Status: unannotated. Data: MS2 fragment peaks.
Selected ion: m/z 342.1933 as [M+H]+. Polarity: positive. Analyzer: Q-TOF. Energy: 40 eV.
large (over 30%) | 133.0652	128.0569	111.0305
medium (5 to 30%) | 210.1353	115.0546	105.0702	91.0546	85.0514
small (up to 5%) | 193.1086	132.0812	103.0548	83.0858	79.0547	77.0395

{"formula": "C18H23N5O2", "smiles": "c1ccc2c(c1)C(NC(=O)Nc1ncn(C3CCCCC3)n1)C(O)C2", "name": "1-(1-cyclohexyl-1H-1,2,4-triazol-3-yl)-3-(2-hydroxy-2,3-dihydro-1H-inden-1-yl)urea"}
